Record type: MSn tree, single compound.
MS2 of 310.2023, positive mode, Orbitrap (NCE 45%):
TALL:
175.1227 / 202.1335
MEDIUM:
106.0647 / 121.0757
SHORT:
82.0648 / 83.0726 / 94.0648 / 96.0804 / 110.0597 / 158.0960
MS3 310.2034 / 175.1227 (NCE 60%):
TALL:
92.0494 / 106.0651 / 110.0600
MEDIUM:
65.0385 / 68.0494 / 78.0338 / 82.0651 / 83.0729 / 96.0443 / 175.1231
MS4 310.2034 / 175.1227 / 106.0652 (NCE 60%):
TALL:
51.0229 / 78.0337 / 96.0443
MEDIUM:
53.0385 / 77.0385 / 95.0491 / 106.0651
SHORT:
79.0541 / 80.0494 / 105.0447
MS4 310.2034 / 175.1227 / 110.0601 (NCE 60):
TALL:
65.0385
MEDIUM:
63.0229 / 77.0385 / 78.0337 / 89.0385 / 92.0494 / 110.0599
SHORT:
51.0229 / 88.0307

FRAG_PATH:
C18H24N5+, minus C7H9N3 gives C11H15N2+, minus C4H7N gives C7H8N+
Q: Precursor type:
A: [M+H]+
Q: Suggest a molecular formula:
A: C18H23N5
Q: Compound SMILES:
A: n1cnc2c(c1NC1CCCN(Cc3ccccn3)C1)CCC2
Q: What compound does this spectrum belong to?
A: N-{5H,6H,7H-CYCLOPENTA[D]PYRIMIDIN-4-YL}-1-[(PYRIDIN-2-YL)METHYL]PIPERIDIN-3-AMINE
